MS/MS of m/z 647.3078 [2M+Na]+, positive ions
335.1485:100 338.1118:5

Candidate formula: C17H20N4O2. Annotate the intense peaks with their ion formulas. 335.1485 C17H20N4NaO2+. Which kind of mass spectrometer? Bruker timsTOF Pro 2. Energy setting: 20/40/60 eV combined. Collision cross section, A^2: 237.4.
